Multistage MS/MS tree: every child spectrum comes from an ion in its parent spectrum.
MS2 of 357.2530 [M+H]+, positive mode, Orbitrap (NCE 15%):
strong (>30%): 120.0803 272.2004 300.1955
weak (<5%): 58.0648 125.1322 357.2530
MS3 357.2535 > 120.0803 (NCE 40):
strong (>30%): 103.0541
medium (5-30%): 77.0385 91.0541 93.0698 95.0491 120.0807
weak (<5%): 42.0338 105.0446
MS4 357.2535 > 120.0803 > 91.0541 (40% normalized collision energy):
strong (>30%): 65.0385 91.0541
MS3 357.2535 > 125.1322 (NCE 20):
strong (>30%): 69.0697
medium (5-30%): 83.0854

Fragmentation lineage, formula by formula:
C22H33N2O2+ -(C14H23NO2)-> C8H10N+ -(CH3N)-> C7H7+
C22H33N2O2+ -(C13H16N2O2)-> C9H17+
Which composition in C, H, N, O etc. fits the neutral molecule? C22H32N2O2
Identify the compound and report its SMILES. CC(C)C1CCC(C(=O)NC(Cc2ccccc2)C(=O)NC2CC2)CC1
